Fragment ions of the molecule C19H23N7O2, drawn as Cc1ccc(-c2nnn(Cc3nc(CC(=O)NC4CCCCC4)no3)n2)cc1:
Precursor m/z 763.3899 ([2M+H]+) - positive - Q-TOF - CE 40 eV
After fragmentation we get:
98.097; 4 | 173.096; 22 | 199.099; 14 | 201.114; 52 | 226.109; 18 |
227.094; 29 | 229.109; 14 | 244.120; 6 | 255.088; 6 | 300.121; 4 |
326.198; 100 | 382.200; 30
